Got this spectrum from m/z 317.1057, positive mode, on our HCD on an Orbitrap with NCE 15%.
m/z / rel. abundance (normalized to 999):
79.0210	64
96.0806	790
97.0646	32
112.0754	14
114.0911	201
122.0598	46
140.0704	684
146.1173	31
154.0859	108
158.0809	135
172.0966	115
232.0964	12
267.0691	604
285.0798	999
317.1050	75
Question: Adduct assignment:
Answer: [M+H]+
Question: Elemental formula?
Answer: C14H18ClFN2O3
Question: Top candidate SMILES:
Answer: O=C(Nc1cccc(F)c1Cl)N1CCC(CO)(OC)CC1
